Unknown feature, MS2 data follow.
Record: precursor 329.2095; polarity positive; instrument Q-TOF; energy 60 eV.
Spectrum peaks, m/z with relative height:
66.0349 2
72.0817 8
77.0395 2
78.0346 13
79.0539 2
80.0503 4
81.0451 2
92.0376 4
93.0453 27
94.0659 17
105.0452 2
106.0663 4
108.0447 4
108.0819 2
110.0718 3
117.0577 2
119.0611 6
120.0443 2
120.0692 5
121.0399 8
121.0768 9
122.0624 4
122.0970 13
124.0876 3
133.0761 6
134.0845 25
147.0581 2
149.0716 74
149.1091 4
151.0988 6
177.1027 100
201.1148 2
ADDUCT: [M+H]+
FORMULA: C17H24N6O
SMILES: CCc1nnc2n1CCN(C(=O)c1ccc(N(CC)CC)nc1)C2
